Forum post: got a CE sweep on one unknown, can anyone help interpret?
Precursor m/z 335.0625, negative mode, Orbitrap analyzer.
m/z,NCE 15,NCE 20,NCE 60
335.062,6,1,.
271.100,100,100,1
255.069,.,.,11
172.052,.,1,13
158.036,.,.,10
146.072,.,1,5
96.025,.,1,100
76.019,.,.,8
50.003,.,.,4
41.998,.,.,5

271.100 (C14H12FN4O-) dominates at low energy and 96.025 (C5H3FN-) at high energy.
Which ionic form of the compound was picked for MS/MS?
[M-H]-
Major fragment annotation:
271.100 C14H12FN4O-, 255.069 C13H8FN4O-, 96.025 C5H3FN-
Candidate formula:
C14H13FN4O3S
Deduced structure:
CN1c2ccc(NC(=O)c3cncc(F)c3)cc2N(C)S1(=O)=O
